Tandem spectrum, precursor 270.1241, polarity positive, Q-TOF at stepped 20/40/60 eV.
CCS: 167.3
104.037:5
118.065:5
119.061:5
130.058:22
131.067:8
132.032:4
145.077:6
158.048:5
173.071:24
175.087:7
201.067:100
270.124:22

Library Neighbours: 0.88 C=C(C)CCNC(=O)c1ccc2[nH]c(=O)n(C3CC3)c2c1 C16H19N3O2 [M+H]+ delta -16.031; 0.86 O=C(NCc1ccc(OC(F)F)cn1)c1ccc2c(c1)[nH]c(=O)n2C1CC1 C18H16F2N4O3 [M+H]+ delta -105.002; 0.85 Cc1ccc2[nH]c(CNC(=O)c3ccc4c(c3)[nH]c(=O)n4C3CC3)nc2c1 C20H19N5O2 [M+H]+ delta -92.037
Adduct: [M+H]+
Formula: C15H15N3O2
Smiles: CC#CCNC(=O)c1ccc2[nH]c(=O)n(C3CC3)c2c1
Name: N-(but-2-yn-1-yl)-3-cyclopropyl-2-oxo-2,3-dihydro-1H-1,3-benzodiazole-5-carboxamide
